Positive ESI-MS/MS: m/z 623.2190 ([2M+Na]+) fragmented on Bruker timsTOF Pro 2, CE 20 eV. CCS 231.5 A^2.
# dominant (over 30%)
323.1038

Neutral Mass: 300.1144
Formula: C13H20N2O4S
Fragments: 323.1038 C13H20N2NaO4S+
